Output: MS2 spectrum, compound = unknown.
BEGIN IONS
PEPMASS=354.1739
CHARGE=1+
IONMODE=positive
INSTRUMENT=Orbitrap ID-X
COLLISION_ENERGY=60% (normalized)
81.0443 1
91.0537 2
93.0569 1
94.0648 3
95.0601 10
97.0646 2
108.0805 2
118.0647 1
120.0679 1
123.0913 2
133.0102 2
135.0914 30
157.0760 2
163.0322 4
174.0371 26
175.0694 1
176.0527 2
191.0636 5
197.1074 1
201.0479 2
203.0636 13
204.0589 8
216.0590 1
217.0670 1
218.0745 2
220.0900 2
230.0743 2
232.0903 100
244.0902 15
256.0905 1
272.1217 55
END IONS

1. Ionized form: [M+H]+
2. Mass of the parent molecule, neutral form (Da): 353.1674
3. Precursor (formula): C19H24N5S+
4. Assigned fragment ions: 272.1217 C15H18N3S+, 244.0902 C13H14N3S+, 232.0903 C12H14N3S+, 204.0589 C10H10N3S+, 203.0636 C11H11N2S+, 174.0371 C10H8NS+, 135.0914 C8H11N2+, 95.0601 C5H7N2+
5. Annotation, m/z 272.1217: C15H18N3S+
6. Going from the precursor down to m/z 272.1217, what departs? C4H6N2
7. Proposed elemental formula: C19H23N5S
8. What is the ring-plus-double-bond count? 11
9. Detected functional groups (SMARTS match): aniline nitrogen, thiophene, pyrazole, pyrimidine
10. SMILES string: Cc1cnn(CC2CN(c3nc(C)nc4sc5c(c34)CCCC5)C2)c1
